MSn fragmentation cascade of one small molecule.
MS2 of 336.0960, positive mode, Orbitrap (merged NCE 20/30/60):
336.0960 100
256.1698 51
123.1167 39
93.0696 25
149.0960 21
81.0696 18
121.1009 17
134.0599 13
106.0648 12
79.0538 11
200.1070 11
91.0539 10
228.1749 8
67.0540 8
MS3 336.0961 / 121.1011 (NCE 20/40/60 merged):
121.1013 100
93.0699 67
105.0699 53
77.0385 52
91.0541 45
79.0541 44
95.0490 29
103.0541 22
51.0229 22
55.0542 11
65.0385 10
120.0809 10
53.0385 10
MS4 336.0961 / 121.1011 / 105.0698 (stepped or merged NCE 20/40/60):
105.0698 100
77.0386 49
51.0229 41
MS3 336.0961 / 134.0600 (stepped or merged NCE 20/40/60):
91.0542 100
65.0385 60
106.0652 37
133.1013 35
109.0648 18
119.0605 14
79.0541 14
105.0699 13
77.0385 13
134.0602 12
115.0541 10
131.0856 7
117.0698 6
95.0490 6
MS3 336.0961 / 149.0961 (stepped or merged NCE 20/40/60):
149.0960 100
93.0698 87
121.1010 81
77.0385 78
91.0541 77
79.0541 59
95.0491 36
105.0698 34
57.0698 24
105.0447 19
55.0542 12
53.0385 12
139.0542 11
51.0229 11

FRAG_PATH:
C17H23BrNO+, minus C8H10BrNO gives C9H13+, minus CH4 gives C8H9+
C17H23BrNO+, minus C9H15Br gives C8H8NO+
C17H23BrNO+, minus C7H10BrN gives C10H13O+
Q: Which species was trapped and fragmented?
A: [M+H]+
Q: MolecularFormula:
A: C17H22BrNO
Q: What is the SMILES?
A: Cc1cccc(NC(=O)C23CCC(C)(C2Br)C3(C)C)c1
